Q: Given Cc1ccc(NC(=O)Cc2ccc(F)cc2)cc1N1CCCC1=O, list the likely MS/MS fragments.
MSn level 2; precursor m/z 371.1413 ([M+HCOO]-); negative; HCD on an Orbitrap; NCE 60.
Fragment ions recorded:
```text
<mz>44.998</mz><i>100</i>
<mz>109.045</mz><i>65</i>
<mz>135.024</mz><i>13</i>
<mz>153.035</mz><i>4</i>
<mz>187.087</mz><i>3</i>
<mz>189.102</mz><i>11</i>
```
